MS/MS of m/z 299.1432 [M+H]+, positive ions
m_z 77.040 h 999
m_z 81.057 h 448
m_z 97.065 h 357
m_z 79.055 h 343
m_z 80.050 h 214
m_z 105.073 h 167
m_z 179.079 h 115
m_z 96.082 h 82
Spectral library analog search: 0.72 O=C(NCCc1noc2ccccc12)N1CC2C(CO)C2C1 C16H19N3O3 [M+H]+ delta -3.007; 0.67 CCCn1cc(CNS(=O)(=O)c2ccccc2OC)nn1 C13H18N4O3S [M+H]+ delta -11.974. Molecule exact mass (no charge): 298.1351. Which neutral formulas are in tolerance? C14H20ClFN4 (-0.4 ppm), C14H22N2O3S (+2.7 ppm), C16H23ClO3 (+7.9 ppm); 30 CHNOPSFCl formulas within 10 ppm. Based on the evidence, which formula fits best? C14H22N2O3S. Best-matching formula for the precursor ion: C14H23N2O3S+. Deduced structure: CCc1ccccc1S(=O)(=O)NC1(CN)CCOCC1. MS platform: Bruker timsTOF Pro 2. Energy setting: 60 eV. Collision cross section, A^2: 170.5.
